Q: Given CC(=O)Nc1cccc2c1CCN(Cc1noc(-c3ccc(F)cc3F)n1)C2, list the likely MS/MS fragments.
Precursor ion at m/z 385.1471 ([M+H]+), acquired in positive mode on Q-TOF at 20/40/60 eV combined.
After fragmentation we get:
strong (>30%): 132.081 203.118
medium (5-30%): 115.055 117.058 133.077 174.092 385.148
Collision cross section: 193.2
